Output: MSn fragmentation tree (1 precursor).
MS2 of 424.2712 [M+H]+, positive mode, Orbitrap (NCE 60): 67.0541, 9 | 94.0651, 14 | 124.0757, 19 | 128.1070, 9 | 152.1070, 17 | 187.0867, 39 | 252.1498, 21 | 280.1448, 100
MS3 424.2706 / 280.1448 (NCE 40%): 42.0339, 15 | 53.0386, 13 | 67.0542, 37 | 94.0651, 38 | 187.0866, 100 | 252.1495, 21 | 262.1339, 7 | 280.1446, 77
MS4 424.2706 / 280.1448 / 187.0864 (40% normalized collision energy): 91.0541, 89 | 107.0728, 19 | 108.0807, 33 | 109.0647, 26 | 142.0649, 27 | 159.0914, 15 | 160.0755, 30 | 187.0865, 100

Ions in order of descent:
C24H34N5O2+, minus C7H16N2O gives C17H18N3O+
Formula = C24H33N5O2
Smiles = c1(-c2ccc(N3CCCC(C(=O)NCCCN4CCOCC4)C3)nn2)ccc(C)cc1
Name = 1-[6-(4-METHYLPHENYL)PYRIDAZIN-3-YL]-N-[3-(MORPHOLIN-4-YL)PROPYL]PIPERIDINE-3-CARBOXAMIDE
